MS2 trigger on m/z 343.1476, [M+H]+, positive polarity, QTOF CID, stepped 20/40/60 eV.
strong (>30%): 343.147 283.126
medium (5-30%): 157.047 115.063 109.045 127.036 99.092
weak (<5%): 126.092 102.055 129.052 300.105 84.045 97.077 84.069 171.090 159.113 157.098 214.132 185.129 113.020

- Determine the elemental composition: C16H20F2N2O4
- SMILES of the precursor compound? c1(OC(C)C(=O)N2CCN(CCC(=O)O)CC2)cccc(F)c1F
